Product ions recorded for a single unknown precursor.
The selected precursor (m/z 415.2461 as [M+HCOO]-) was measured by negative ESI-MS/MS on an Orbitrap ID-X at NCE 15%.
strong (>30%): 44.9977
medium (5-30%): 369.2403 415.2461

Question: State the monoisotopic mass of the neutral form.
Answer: 370.2481
Question: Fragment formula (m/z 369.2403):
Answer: C20H29N6O-
Question: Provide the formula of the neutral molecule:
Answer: C20H30N6O
Question: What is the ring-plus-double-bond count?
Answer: 9
Question: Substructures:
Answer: tertiary amine, urea, pyridine, imidazole
Question: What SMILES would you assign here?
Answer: CN(C)C(CNC(=O)NCc1ccc(-n2ccnc2)nc1)C1CCCCC1
